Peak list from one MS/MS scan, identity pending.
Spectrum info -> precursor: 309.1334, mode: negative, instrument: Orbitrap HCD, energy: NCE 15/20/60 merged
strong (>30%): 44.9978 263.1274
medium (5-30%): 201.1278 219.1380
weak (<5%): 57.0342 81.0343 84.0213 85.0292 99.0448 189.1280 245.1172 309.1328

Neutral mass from [M+HCOO]-: 309.1334 - 44.9982 = 264.1352 Da.
Against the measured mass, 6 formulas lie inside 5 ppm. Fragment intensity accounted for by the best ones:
C9H21N4O3P +0.3 ppm, 99%
C10H21ClN4O2 -0.4 ppm, 100%
C15H20O4 -3.6 ppm, 100%
Coverage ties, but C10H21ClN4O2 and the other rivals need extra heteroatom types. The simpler C15H20O4 is right (-3.6 ppm; RDBE 6).
Candidate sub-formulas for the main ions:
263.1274 C15H19O4-, loss of formic acid from the adduct (CH2O2)
219.1380 C14H19O2-, loss of C2H2O4
201.1278 C14H17O-, loss of C2H4O5
44.9978 CHO2-, loss of C15H20O4
Possible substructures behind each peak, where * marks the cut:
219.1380 *C(=C)C1C(*)C=C(C)CCC=C(CO)CC1O
The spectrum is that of (6Z,10E)-4-hydroxy-6-(hydroxymethyl)-10-methyl-3-methylidene-3a,4,5,8,9,11a-hexahydrocyclodeca[b]furan-2-one, C15H20O4, SMILES C=C1C(=O)OC2C=C(C)CCC=C(CO)CC(O)C12.
Compound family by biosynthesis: Terpenoids > Sesquiterpenoids > Germacrane sesquiterpenoids
